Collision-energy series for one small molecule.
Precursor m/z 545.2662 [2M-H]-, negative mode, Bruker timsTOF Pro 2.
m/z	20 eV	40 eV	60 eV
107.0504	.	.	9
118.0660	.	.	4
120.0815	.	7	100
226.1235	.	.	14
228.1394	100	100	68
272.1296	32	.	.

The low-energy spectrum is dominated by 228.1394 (C15H18NO-), the high-energy spectrum by 120.0815 (C8H10N-).
Determine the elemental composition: C16H19NO3. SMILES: C1=CC(CC(=O)Nc2cccc(C(C)C(=O)O)c2)CC1.
